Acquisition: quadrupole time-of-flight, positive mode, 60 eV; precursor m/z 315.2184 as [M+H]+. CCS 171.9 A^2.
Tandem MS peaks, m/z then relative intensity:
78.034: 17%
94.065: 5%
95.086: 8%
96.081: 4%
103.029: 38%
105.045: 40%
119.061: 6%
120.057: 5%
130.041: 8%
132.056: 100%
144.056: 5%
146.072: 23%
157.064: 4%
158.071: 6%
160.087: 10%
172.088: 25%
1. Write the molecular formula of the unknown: C18H26N4O
2. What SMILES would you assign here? CC1(C)CCC(CN2CCCN(c3ncccc3C#N)CC2)O1
